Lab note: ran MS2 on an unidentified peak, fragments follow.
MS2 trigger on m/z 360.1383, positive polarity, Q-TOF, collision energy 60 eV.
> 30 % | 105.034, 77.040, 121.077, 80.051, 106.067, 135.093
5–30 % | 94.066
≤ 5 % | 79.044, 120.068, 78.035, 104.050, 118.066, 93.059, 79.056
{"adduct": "[M+H]+", "formula": "C18H21N3O3S", "smiles": "CC(c1ccncc1)N(C)S(=O)(=O)C1CN(C(=O)c2ccccc2)C1", "name": "1-benzoyl-N-methyl-N-[1-(pyridin-4-yl)ethyl]azetidine-3-sulfonamide"}
